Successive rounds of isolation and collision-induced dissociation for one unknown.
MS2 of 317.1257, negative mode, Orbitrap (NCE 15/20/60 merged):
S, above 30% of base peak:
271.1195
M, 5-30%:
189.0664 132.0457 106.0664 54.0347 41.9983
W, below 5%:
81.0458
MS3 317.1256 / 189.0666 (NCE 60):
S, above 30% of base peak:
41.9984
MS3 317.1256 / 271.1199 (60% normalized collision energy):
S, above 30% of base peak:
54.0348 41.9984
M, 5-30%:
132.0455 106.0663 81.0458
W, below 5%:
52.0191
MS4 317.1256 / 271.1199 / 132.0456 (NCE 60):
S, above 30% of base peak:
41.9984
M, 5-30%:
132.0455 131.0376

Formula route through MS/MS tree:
C15H17N4O4-, minus C5H8N2O2 gives C10H9N2O2-
C15H17N4O4-, minus CH2O2 gives C14H15N4O2-, minus C6H9N3O gives C8H6NO-
- Which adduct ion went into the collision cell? [M+HCOO]-
- Molecular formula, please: C14H16N4O2
- Structure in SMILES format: CNC(=O)c1ccc(C)c(NC(=O)c2ccnn2C)c1
- Which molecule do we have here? 1-methyl-N-[2-methyl-5-(methylcarbamoyl)phenyl]-1H-pyrazole-5-carboxamide
